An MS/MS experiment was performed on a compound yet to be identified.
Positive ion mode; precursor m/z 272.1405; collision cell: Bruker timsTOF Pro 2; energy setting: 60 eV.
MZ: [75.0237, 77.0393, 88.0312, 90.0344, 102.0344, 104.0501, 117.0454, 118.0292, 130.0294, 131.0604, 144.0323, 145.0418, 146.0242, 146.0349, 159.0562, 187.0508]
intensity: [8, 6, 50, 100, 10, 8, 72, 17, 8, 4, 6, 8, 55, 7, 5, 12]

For [M+H]+ the neutral molecule weighs 272.1405 - 1.0073 = 271.1332.
Filtering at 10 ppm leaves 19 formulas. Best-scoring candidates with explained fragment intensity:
C8H17N9S +1.7 ppm, 89%
C15H17N3O2 +4.2 ppm, 98%
C8H14FN9O +9.9 ppm, 79%
Selected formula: C15H17N3O2 (error +4.2 ppm, RDBE 9).
Identify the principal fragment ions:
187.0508 C10H7N2O2+, loss of piperidine (C5H11N)
118.0292 C7H4NO+, loss of C8H14N2O
117.0454 C7H5N2+, loss of C8H13NO2
102.0344 C7H4N+, loss of C8H14N2O2
90.0344 C6H4N+, loss of C9H14N2O2
88.0312 C7H4+, loss of C8H14N3O2
75.0237 C6H3+, loss of C9H15N3O2
Conclusion: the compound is Cc1nc(-c2ccc(C(=O)N3CCCCC3)cc2)no1, formula C15H17N3O2.
